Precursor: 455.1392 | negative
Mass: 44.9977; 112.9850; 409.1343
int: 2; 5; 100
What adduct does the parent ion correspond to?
[M+HCOO]-
Monoisotopic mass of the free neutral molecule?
410.1413
Determine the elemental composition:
C21H22N4O3S
Main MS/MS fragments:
409.1343 C21H21N4O3S-
Losses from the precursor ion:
CH2O2 (formic acid from the adduct) to 409.1343
Calc. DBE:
13
Candidate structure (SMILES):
CCn1c(CNC(=O)c2ccc(OC)cc2)nnc1SCC(=O)c1ccccc1
Which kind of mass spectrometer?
Orbitrap ID-X
Which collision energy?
NCE 15
